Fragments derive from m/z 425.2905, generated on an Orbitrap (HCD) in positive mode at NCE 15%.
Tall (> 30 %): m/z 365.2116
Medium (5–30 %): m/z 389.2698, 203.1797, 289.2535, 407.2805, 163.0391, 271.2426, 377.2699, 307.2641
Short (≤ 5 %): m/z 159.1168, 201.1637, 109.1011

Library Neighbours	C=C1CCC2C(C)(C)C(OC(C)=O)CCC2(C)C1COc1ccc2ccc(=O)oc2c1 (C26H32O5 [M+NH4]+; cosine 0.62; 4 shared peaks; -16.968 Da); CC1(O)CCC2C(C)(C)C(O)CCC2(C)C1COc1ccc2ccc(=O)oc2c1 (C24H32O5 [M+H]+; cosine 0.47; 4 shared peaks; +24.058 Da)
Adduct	[M+H-H2O]+
Formula	C24H42O7
Fragments	389.2698 C24H37O4+; 289.2535 C20H33O+; 203.1797 C15H23+
